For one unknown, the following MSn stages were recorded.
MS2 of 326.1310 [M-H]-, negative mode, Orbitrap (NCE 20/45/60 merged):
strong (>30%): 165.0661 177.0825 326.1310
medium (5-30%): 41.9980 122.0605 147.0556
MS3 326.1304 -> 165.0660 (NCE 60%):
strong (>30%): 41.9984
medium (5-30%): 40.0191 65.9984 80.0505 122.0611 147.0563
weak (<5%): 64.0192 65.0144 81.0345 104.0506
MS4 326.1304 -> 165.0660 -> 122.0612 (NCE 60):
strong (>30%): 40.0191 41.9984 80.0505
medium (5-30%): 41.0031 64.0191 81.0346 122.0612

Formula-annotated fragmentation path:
C18H17FN3O2- -(C10H8FN)-> C8H9N2O2- -(CHNO)-> C7H8NO-
FORMULA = C18H18FN3O2
SMILES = Cc1cc(C)c(C(=O)NCCc2c[nH]c3ccc(F)cc23)c(=O)[nH]1
